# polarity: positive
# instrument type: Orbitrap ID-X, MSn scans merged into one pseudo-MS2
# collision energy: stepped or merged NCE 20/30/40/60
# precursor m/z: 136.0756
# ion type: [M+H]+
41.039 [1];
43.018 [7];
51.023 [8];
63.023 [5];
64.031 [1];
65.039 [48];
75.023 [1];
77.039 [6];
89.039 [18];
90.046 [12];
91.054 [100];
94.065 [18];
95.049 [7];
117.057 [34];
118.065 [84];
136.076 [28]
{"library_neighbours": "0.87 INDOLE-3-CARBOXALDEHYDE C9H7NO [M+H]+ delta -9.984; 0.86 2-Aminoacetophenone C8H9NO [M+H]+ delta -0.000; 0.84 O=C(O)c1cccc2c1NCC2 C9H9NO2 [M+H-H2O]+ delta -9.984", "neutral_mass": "135.0684", "formula": "C8H9NO", "fragments": "118.065 C8H8N+, 117.057 C8H7N+, 91.054 C7H7+", "neutral_losses": "H2O (water) to 118.065", "diagnostic_ions": "77.039 = phenyl", "class": "Organooxygen compounds / Carbonyl compounds", "smiles": "CC(=O)c1ccccc1N", "name": "2'-Aminoacetophenone", "reported_from": "Vitis vinifera, Castanopsis cuspidata"}
